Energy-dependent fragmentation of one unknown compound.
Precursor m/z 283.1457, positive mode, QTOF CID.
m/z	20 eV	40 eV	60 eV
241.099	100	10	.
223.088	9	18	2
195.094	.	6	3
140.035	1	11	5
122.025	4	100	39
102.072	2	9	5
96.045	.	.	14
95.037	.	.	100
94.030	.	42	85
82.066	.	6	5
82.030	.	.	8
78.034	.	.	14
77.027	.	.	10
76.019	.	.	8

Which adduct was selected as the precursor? [M+H]+. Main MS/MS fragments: 241.099 C11H14FN2O3+, 223.088 C11H12FN2O2+. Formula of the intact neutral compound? C14H19FN2O3. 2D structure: C(C)(C)Oc1cc(C(=O)N2CC(F)CC2CO)ccn1.
